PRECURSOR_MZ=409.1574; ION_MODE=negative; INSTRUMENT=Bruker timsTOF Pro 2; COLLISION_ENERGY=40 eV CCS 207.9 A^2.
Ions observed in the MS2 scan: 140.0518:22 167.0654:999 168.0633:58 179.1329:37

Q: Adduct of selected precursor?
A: [M+Cl]-
Q: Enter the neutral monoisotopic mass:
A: 374.1889
Q: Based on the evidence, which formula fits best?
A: C18H26N6OS
Q: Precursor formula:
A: C18H26ClN6OS-
Q: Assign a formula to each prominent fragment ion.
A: 167.0654 C8H11N2S-
Q: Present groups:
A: tertiary amine; urea; piperidine; pyrazole; thiazole
Q: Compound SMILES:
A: CC1CCc2nc(NC(=O)Nc3ccn(C4CCN(C)CC4)n3)sc2C1
